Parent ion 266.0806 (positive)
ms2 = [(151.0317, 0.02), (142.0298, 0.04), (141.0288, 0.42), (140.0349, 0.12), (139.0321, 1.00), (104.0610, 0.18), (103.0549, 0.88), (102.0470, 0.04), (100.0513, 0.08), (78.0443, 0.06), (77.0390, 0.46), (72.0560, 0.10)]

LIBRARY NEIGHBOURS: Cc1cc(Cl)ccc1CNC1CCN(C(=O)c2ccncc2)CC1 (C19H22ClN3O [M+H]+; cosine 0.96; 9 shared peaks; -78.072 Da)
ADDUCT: [M+H]+
CANDIDATE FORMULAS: C11H12ClN5O (+1.1 ppm), C13H12FNO4 (-6.5 ppm), C12H15N3S2 (+9.7 ppm); 26 CHNOPSFCl formulas within 10 ppm
FORMULA: C11H12ClN5O
PRECURSOR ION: C11H13ClN5O+
FRAGMENTS: 139.0321 C8H8Cl+; 103.0549 C8H7+; 77.0390 C6H5+
GROUPS: amide, benzene ring, aryl chloride
NAME: N-[1-(3-chlorophenyl)ethyl]-2-(1H-1,2,3,4-tetrazol-1-yl)acetamide
SMILES: CC(NC(=O)Cn1cnnn1)c1cccc(Cl)c1
INSTRUMENT: Bruker timsTOF Pro 2
COLLISION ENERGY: 20/40/60 eV combined
CCS: 167.9
